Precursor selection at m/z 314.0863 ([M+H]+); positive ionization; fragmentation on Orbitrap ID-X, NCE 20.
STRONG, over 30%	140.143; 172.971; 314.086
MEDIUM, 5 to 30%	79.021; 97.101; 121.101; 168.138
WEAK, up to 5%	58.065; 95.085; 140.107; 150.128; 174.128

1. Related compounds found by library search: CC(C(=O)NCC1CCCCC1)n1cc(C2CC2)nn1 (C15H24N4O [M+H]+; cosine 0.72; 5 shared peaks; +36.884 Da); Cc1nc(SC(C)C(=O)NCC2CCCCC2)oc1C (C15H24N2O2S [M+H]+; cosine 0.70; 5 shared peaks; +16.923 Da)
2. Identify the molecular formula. C13H20BrN3O
3. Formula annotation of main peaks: 172.971 C5H6BrN2+; 168.138 C10H18NO+; 140.143 C9H18N+
4. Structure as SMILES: CC(C(=O)NCCC1CCCC1)n1cc(Br)cn1
